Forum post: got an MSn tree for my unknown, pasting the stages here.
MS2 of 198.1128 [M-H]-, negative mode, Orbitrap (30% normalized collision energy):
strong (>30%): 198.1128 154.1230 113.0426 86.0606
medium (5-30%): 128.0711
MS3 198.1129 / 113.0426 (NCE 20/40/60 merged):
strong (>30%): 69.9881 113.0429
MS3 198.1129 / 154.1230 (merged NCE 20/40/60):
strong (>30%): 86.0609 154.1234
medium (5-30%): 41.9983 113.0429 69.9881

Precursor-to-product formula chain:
C10H16NO3-, minus CO2 gives C9H16NO-
FORMULA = C10H17NO3
SMILES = CC(C)C(=O)N1CCC(C(=O)O)CC1
